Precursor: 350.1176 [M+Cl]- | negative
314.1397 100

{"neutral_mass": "315.1484", "formula": "C19H17N5", "fragments": "314.1397 C19H16N5-", "neutral_losses": "ClH (hydrogen chloride) to 314.1397", "smiles": "CC(N=C(NC#N)Nc1cccc2ncccc12)c1ccccc1", "instrument": "Orbitrap ID-X", "collision_energy": "15% (normalized)"}
